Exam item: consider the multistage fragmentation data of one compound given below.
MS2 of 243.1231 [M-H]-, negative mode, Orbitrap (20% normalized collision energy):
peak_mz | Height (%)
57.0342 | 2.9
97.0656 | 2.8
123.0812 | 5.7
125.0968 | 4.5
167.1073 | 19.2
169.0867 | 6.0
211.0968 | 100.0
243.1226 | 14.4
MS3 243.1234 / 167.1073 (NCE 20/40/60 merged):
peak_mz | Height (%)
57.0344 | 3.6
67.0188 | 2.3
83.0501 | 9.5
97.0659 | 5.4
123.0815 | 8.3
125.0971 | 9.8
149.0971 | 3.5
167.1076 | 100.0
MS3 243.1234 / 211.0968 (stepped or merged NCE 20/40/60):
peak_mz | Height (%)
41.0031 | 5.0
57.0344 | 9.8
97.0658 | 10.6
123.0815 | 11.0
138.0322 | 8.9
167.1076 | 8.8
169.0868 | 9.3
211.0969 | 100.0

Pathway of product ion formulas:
C12H19O5-, minus C2H4O3 gives C10H15O2-
C12H19O5-, minus CH4O gives C11H15O4-
What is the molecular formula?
C12H20O5
Natural-product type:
Fatty acids / Fatty Acids and Conjugates
Identify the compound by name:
8-hydroxy-3-methoxycarbonyl-2-methylidenenonanoic acid
Top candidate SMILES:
C=C(C(=O)O)C(CCCCC(C)O)C(=O)OC
Detected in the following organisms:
Apiospora montagnei
